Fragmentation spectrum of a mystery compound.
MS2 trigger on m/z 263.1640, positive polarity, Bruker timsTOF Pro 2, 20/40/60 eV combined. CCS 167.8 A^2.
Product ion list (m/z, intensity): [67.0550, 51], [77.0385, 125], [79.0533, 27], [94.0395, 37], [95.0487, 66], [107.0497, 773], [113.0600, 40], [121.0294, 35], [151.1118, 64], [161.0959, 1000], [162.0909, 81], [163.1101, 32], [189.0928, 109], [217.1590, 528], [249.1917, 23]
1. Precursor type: [M+H]+
2. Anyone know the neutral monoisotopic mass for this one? 262.1569
3. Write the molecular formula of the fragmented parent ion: C16H23O3+
4. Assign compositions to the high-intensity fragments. 217.1590 C15H21O+; 189.0928 C12H13O2+; 161.0959 C11H13O+; 151.1118 C10H15O+; 107.0497 C7H7O+; 95.0487 C6H7O+; 77.0385 C6H5+; 67.0550 C5H7+
5. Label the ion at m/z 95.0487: C6H7O+
6. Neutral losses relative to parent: CH2O2 (formic acid (or H2O + CO)) to 217.1590
7. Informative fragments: 77.0385 = phenyl
8. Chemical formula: C16H22O3
9. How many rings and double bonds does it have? 6
10. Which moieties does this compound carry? carboxylic acid; benzene ring
11. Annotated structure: CC(C)COc1ccc(C2(C(=O)O)CCCC2)cc1
12. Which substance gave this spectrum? 1-[4-(2-methylpropoxy)phenyl]cyclopentane-1-carboxylic acid
